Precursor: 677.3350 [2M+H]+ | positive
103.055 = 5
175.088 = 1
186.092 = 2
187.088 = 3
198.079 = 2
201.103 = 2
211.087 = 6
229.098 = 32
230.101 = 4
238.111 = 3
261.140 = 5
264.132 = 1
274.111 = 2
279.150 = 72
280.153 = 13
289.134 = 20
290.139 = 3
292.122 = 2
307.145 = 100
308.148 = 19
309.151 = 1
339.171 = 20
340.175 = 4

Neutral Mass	338.1630
Formula	C20H22N2O3
Groups	amide, lactam, methoxy, benzene ring
Smiles	COC(C)(C(=O)Nc1ccc2c(c1)CCCC(=O)N2)c1ccccc1
Instrument	Bruker timsTOF Pro 2
Collision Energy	60 eV
Ccs	266.4
